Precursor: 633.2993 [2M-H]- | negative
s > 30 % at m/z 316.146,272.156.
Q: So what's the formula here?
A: C17H20FN3O2
Q: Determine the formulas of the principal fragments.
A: 316.146 C17H19FN3O2-; 272.156 C16H19FN3-
Q: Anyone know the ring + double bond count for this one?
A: 9
Q: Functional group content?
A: carboxylic acid; tertiary amine; benzene ring; piperidine; pyrazole; aryl fluoride
Q: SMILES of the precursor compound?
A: Cn1nccc1C1CCN(C(C(=O)O)c2ccc(F)cc2)CC1
Q: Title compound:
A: 2-(4-fluorophenyl)-2-[4-(1-methyl-1H-pyrazol-5-yl)piperidin-1-yl]acetic acid
Q: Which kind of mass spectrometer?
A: Bruker timsTOF Pro 2
Q: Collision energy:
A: 20 eV
